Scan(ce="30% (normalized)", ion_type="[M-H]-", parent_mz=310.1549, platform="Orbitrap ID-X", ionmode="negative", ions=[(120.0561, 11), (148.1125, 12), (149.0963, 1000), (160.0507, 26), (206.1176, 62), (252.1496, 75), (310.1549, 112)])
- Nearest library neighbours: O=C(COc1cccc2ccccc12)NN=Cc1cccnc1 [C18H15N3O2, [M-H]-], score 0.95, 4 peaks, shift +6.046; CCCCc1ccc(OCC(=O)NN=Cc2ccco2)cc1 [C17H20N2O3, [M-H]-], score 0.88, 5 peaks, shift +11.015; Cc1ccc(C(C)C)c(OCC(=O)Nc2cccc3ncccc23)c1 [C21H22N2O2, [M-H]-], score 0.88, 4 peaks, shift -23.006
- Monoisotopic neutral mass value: 311.1634
- Formula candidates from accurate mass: C13H21F4N3O (+0.3 ppm), C11H26FN5S2 (+2.6 ppm), C18H21N3O2 (-3.9 ppm); 14 CHNOPSFCl formulas within 5 ppm
- Elemental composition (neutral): C18H21N3O2
- Can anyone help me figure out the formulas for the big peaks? 252.1496 C16H18N3-; 206.1176 C12H16NO2-; 149.0963 C10H13O-
- Which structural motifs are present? amide; benzene ring; pyridine
- Structure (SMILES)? c1cnccc1C=NNC(=O)COc1ccccc1C(C)(C)C
